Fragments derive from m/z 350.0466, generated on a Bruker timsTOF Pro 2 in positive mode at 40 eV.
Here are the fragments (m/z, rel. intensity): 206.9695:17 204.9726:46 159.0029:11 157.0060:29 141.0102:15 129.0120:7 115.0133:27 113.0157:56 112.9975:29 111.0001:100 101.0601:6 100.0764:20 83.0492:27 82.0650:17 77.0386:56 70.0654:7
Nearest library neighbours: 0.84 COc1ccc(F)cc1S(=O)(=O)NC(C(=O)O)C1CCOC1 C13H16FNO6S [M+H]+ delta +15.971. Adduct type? [M+H]+. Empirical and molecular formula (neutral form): C13H16ClNO6S. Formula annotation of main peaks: 113.0157 C6H6Cl+; 111.0001 C6H4Cl+; 77.0386 C6H5+. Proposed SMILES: COc1ccc(Cl)cc1S(=O)(=O)NC(C(=O)O)C1CCOC1.
